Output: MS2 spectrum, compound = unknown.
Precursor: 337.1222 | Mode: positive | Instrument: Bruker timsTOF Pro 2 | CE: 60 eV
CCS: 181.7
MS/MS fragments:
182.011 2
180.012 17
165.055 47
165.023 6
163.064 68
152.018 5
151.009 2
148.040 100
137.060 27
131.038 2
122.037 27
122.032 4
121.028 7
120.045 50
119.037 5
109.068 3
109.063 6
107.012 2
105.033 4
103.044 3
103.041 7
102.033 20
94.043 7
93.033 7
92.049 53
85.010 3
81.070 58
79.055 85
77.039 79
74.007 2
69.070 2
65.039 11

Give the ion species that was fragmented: [M+H]+. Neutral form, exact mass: 336.1144. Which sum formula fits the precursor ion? C16H21N2O4S+. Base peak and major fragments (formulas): 81.070 C6H9+; 79.055 C6H7+; 77.039 C6H5+. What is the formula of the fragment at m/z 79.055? C6H7+. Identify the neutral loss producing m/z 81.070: C10H12N2O4S. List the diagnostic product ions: 77.039 = phenyl. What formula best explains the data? C16H20N2O4S. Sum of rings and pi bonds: 8. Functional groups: methoxy, thioether, benzene ring. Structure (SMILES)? COc1ccc(-c2nnc(SCC3CCCCO3)o2)cc1OC.
